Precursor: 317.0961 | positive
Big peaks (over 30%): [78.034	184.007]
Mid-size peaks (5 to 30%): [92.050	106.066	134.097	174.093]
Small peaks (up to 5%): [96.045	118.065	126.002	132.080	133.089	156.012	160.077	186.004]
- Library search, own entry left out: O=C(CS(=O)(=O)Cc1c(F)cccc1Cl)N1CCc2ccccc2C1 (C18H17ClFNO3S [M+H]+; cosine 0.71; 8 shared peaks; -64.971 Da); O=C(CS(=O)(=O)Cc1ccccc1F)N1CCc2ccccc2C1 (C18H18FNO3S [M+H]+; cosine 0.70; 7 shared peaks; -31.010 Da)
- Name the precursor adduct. [M+H]+
- Monoisotopic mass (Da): 316.0882
- State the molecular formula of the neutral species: C16H16N2O3S
- Assign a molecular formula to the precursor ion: C16H17N2O3S+
- Peak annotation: 184.007 C7H6NO3S+, 174.093 C11H12NO+, 134.097 C9H12N+, 133.089 C9H11N+, 132.080 C9H10N+, 106.066 C7H8N+, 92.050 C6H6N+, 78.034 C5H4N+
- Report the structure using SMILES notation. O=C(CS(=O)(=O)c1ccccn1)N1CCCc2ccccc21
- Which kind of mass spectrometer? Bruker timsTOF Pro 2
- Collision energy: 40 eV
- Collision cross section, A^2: 168.1
